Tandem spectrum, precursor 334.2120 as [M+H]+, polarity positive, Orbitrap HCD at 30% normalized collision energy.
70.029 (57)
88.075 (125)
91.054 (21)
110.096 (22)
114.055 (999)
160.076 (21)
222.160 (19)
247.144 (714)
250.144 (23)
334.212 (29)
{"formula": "C18H27N3O3", "fragments": "247.144 C14H19N2O2+; 114.055 C5H8NO2+; 88.075 C4H10NO+", "diagnostic_ions": "91.054 = benzyl/tropylium", "smiles": "Cc1cccc(C(CNC(=O)N2CCOCC2)N2CCOCC2)c1"}
